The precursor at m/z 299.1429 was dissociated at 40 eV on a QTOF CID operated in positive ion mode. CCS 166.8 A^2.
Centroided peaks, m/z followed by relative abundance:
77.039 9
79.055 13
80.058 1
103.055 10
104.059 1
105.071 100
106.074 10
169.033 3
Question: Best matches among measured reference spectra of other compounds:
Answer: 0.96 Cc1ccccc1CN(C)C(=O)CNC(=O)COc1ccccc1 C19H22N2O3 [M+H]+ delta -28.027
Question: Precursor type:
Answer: [M+H]+
Question: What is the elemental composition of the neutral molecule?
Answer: C14H22N2O3S
Question: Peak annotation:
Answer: 105.071 C8H9+, 103.055 C8H7+, 77.039 C6H5+
Question: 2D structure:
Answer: CCNC(=O)CN(CC)S(=O)(=O)c1ccc(C)cc1C
Question: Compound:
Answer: N-ethyl-2-(N-ethyl-2,4-dimethylbenzenesulfonamido)acetamide
